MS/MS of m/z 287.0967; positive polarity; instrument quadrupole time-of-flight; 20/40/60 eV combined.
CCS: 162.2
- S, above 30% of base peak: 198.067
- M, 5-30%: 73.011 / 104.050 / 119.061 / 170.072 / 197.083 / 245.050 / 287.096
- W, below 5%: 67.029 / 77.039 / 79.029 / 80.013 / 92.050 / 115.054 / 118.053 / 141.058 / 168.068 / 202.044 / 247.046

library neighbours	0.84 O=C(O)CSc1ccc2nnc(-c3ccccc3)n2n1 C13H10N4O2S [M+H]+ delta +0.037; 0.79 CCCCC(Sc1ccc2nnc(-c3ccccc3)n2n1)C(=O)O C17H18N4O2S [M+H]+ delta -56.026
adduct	[M+H]+
formula	C14H14N4OS
precursor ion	C14H15N4OS+
diagnostic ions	77.039 = phenyl
smiles	CC(CO)Sc1ccc2nnc(-c3ccccc3)n2n1
name	2-({3-phenyl-[1,2,4]triazolo[4,3-b]pyridazin-6-yl}sulfanyl)propan-1-ol
